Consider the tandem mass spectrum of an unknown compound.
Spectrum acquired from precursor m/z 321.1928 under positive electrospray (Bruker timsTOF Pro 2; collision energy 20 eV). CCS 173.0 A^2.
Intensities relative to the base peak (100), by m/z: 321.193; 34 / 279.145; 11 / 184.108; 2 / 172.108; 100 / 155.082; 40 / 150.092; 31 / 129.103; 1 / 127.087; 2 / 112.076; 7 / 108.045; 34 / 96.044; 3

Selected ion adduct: [M+H]+
What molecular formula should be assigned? C16H24N4O3
Annotated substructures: amide, urea, pyridine, piperidine
Annotation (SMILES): CC(C)Oc1ccc(CNC(=O)N2CCC(C(N)=O)CC2)cn1
